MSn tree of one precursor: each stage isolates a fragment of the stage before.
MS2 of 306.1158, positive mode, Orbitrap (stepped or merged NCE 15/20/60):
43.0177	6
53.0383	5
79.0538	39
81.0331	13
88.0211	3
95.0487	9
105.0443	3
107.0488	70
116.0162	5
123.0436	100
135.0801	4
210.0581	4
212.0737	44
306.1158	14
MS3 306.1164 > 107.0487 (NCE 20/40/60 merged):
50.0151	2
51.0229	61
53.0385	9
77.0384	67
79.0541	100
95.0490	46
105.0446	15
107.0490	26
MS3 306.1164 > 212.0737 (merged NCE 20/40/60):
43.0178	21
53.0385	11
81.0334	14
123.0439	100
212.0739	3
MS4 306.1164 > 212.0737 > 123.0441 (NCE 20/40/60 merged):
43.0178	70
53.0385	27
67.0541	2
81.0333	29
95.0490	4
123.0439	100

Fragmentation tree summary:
C16H20NO3S+ -(C9H13NO2S)-> C7H7O+
C16H20NO3S+ -(C6H6O)-> C10H14NO2S+ -(C3H7NS)-> C7H7O2+
1. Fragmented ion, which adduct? [M+H]+
2. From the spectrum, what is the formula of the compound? C16H19NO3S
3. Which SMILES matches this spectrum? Cc1cc(C(=O)N2CCSC(c3ccco3)CC2)c(C)o1
